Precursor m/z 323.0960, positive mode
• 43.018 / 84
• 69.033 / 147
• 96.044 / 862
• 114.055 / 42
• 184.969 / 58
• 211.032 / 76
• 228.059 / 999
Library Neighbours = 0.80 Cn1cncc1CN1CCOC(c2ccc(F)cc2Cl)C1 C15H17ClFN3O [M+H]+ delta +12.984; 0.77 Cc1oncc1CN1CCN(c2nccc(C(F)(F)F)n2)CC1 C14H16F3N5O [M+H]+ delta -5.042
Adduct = [M+H]+
Formula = C17H14N4OS
Fragments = 228.059 C12H10N3S+; 211.032 C12H7N2S+; 96.044 C5H6NO+
Smiles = s1c(-c2ccccc2)cc2c(NCc3ncoc3C)ncnc12
Instrument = Orbitrap ID-X
Collision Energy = NCE 45%
